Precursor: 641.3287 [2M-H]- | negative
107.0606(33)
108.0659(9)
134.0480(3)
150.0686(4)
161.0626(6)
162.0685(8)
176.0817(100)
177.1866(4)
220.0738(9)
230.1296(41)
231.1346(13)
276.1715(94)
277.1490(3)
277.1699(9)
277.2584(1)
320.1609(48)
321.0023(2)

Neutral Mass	321.1689
Formula	C16H23N3O4
Smiles	CCOC1CC(NC(=O)c2cc(C3CC3)[nH]n2)(C(=O)O)C1(C)C
Instrument	Bruker timsTOF Pro 2
Collision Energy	60 eV
Ccs	280.4
